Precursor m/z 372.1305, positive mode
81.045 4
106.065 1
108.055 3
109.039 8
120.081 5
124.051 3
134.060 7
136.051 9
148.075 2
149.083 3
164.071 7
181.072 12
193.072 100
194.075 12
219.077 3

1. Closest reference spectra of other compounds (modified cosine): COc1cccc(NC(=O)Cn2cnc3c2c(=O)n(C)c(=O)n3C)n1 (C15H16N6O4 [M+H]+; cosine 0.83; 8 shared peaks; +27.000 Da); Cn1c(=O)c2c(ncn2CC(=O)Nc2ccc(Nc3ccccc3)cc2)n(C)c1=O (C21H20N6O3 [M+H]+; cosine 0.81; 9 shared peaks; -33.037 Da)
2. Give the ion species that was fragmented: [M+H]+
3. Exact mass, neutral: 371.1230
4. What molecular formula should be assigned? C17H17N5O5
5. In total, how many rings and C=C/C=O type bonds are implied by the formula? 12
6. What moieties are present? carboxylic acid, amide, benzene ring, imidazole, pyrimidine
7. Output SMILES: c1(=O)c2c(ncn2CC(=O)Nc2ccc(C(=O)O)c(C)c2)n(C)c(=O)n1C
8. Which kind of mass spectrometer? Bruker timsTOF Pro 2
9. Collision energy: 40 eV
10. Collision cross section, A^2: 193.5
